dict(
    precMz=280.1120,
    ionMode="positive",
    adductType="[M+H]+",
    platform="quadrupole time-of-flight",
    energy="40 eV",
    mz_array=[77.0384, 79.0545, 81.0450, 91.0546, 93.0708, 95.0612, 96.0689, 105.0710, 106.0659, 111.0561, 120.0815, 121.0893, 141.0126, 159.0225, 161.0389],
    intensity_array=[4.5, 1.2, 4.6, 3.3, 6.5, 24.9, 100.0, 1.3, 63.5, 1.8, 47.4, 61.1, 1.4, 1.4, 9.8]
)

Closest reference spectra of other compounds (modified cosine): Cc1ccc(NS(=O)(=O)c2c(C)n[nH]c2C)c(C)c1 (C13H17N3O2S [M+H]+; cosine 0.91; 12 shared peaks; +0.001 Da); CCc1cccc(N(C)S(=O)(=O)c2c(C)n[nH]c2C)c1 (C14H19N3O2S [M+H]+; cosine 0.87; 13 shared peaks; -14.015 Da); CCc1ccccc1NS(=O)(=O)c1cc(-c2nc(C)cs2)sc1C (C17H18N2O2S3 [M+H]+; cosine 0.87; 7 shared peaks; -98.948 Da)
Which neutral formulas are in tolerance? C11H11F2N7 (+1.2 ppm), C13H17N3O2S (+2.1 ppm), C8H12F3N7O (-2.9 ppm), C7H17ClF3N5O (-9.5 ppm); 23 CHNOPSFCl formulas within 10 ppm
Based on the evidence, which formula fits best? C13H17N3O2S
MS2 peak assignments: 121.0893 C8H11N+, 120.0815 C8H10N+, 106.0659 C7H8N+, 96.0689 C5H8N2+, 95.0612 C5H7N2+, 93.0708 C7H9+, 81.0450 C4H5N2+, 77.0384 C6H5+
How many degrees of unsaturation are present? 7
Annotated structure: Cc1ccc(NS(=O)(=O)c2c(C)n[nH]c2C)cc1C
